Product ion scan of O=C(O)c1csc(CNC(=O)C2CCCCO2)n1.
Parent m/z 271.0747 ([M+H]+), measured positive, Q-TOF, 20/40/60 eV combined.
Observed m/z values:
(67.055, 2) <C5H7+>;(85.066, 79) <C5H9O+>;(111.986, 11) <C4H2NOS+>;(126.002, 5) <C5H4NOS+>;(141.013, 26) <C5H5N2OS+>;(141.997, 12) <C5H4NO2S+>;(143.028, 4) <C5H7N2OS+>;(159.023, 100) <C5H7N2O2S+>;(207.060, 18) <C10H11N2OS+>;(225.070, 11) <C10H13N2O2S+>;(253.065, 32) <C11H13N2O3S+>;(271.076, 38) <C11H15N2O4S+>
